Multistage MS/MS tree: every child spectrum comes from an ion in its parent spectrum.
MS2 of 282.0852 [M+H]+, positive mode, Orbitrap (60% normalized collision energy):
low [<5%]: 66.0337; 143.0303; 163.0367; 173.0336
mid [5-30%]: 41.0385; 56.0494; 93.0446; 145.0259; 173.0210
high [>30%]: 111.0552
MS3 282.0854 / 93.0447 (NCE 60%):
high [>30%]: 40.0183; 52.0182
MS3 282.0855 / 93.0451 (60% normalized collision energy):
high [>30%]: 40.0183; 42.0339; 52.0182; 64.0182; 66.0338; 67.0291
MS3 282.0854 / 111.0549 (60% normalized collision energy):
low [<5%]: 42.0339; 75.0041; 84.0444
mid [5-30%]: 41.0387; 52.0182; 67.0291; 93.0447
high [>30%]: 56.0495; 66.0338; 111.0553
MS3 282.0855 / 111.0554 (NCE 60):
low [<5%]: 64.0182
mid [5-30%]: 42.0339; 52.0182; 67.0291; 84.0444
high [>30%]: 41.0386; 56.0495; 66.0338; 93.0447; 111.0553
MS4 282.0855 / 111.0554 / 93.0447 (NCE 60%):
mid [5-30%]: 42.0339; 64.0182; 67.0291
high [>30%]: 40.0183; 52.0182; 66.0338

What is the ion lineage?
C13H11F3N3O+, minus C8H6F3NO gives C5H5N2+
C13H11F3N3O+, minus C8H6F3NO gives C5H5N2+
Chemical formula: C13H10F3N3O. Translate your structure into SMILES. Nc1ccc(NC(=O)c2ccc(C(F)(F)F)cc2)nc1. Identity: TFAP.
